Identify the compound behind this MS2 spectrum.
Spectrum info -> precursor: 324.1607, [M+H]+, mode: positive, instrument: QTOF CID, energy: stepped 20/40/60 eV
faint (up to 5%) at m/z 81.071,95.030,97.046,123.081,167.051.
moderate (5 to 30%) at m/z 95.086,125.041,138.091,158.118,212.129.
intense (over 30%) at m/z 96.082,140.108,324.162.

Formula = C17H22FNO4
Smiles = O=C(O)CCC1CCCN(C(=O)CCOc2ccc(F)cc2)C1
